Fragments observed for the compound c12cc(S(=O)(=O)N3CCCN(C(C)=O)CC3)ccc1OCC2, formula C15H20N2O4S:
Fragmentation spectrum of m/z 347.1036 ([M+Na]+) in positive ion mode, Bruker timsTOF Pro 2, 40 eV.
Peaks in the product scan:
77.037	16
77.039	24
105.033	100
125.011	7
141.001	5
151.072	9
152.074	6
159.061	5
179.065	9
179.068	6
182.071	6
199.087	7
202.098	11
214.147	10
236.124	37
347.101	20
